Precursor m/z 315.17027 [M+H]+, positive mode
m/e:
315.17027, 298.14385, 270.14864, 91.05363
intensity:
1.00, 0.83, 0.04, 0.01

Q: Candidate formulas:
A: C18H22N2O3 (-0.2 ppm), C16H24F2N2S (+0.5 ppm), C10H24ClFN6O2 (-1.1 ppm), C8H20F2N8O3 (+1.1 ppm), C11H19FN8O2 (+4.8 ppm); 17 CHNOPSFCl formulas within 5 ppm
Q: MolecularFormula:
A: C18H22N2O3
Q: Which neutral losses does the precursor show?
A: H3N (ammonia) to 298.14385, CH3NO (formamide (or NH3 + CO)) to 270.14864
Q: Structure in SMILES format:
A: Cc1ccc2c(CN3CCC(C(N)=O)CC3)cc(=O)oc2c1C
Q: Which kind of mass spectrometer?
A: Orbitrap ID-X
Q: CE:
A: 20% (normalized)
